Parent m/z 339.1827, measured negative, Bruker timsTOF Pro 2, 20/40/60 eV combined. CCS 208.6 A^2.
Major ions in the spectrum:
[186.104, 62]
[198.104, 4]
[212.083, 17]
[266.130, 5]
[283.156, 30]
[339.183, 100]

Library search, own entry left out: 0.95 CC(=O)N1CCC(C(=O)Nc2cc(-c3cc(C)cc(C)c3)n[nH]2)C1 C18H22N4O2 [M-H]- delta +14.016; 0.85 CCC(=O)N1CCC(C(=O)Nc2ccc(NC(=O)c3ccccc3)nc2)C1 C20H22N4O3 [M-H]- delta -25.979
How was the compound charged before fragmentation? [M-H]-
From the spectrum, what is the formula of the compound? C19H24N4O2
What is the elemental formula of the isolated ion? C19H23N4O2-
Neutral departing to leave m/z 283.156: C3H4O
Molecular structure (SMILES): c1(-c2cc(NC(=O)C3CCN(C(=O)CC)C3)[nH]n2)cc(C)cc(C)c1
